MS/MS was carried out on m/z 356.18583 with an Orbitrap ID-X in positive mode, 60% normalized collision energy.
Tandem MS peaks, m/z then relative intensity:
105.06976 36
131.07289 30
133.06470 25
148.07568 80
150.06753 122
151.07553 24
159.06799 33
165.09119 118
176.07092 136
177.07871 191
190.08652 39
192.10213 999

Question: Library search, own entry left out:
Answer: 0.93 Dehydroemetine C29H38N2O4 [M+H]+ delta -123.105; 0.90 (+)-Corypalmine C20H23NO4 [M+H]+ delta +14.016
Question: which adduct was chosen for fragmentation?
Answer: [M+H]+
Question: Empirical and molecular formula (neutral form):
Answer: C21H25NO4
Question: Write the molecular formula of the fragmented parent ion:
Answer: C21H26NO4+
Question: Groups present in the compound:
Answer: methoxy, tertiary amine, benzene ring
Question: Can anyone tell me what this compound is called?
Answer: Rotundine
Question: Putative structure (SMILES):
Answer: COc1cc2c(cc1OC)C1Cc3ccc(OC)c(OC)c3CN1CC2
Question: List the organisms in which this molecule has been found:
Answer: Corydalis cava, Stephania venosa, Corydalis yanhusuo and 48 more
